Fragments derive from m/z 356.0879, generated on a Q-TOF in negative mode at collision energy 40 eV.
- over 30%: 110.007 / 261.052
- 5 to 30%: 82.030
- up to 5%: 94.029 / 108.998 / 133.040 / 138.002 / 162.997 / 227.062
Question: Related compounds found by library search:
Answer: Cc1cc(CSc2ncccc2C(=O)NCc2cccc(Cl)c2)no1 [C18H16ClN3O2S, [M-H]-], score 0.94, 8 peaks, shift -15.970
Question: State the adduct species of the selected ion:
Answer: [M-H]-
Question: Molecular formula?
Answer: C18H16FN3O2S
Question: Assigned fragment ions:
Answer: 261.052 C13H10FN2OS-; 138.002 C6H4NOS-; 110.007 C5H4NS-; 82.030 C4H4NO-
Question: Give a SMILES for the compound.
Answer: Cc1cc(CSc2ncccc2C(=O)NCc2ccc(F)cc2)no1
